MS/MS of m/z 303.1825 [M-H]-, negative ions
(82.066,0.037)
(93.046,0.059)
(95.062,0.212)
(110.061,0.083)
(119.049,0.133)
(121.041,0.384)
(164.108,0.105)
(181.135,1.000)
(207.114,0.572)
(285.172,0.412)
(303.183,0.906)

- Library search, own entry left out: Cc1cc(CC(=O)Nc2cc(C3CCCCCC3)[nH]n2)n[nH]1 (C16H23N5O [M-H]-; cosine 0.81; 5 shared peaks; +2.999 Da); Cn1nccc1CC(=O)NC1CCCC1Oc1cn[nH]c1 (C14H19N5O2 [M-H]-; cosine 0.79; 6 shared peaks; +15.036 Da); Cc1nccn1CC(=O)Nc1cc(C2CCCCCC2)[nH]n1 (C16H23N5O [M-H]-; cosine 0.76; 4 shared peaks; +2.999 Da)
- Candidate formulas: C16H24N4O2 (-0.5 ppm), C11H25ClN8 (+2.3 ppm), C15H29ClN2O2 (-6.5 ppm); 13 CHNOPSFCl formulas within 10 ppm
- Top-ranked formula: C16H24N4O2
- Best-matching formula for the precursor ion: C16H23N4O2-
- What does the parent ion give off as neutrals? H2O (water) to 285.172
- Proposed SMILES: Cc1cc(CC(=O)NC2(C(=O)NCC3CC3)CCCC2)n[nH]1
- Which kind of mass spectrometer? Bruker timsTOF Pro 2
- Which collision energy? stepped 20/40/60 eV
- CCS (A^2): 174.3
